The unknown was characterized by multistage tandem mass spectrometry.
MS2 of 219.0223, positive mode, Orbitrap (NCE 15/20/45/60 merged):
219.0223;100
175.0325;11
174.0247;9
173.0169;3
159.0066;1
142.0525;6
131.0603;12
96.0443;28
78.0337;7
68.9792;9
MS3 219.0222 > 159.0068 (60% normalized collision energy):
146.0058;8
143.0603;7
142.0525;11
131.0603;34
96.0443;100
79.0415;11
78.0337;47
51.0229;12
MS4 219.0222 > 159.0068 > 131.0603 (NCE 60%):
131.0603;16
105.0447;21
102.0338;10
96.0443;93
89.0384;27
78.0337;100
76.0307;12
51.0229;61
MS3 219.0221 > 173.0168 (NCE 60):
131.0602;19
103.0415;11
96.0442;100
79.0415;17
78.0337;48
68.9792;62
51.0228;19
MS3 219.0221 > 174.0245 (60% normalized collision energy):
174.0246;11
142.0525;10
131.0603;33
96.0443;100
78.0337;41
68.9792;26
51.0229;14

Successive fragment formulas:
C10H7N2O2S+ -(CH2O2)-> C9H5N2S+
C10H7N2O2S+ -(CHO2)-> C9H6N2S+
Question: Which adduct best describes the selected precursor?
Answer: [M+H]+
Question: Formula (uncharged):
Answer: C10H6N2O2S
Question: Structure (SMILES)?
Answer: O=C(O)c1cc2c(nc3ccccn32)s1
